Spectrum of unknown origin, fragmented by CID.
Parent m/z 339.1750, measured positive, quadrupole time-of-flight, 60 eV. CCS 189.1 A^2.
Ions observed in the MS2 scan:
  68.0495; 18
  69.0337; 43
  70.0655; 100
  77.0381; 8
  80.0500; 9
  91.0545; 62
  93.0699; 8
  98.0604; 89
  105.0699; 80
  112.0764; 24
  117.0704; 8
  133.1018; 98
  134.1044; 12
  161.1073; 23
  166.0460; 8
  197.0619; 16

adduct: [M+H]+
formula: C17H26N2O3S
smiles: CC(C)(C)c1ccc(S(=O)(=O)CCNC(=O)C2CCNC2)cc1
